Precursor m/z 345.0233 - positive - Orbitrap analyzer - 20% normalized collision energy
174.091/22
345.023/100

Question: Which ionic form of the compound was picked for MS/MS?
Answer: [M+H]+
Question: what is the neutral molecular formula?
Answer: C16H13BrN2O2
Question: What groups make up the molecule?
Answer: amide, benzene ring, pyridine, furan, aryl bromide
Question: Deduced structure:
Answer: O=C(Nc1cc(C)nc2ccc(C)cc12)c1ccc(Br)o1
